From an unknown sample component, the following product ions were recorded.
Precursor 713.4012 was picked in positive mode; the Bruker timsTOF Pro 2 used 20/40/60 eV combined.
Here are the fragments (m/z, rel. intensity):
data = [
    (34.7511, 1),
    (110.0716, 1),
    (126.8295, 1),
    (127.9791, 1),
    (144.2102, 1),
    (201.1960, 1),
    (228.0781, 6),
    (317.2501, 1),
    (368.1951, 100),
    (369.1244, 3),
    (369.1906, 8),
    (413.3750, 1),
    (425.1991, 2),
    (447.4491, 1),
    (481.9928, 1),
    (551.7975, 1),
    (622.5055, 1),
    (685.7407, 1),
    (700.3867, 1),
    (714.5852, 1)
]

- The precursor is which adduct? [2M+Na]+
- Neutral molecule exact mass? 345.2052
- State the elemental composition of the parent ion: C38H54N6NaO6+
- Fragmentation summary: 368.1951 C19H27N3NaO3+
- Provide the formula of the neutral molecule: C19H27N3O3
- Ring/double-bond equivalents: 8
- Give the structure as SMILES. CNC(=O)c1cccc(CCNC(=O)NC2CCOC(C3CC3)C2)c1
- Record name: 3-(2-{[(2-cyclopropyloxan-4-yl)carbamoyl]amino}ethyl)-N-methylbenzamide
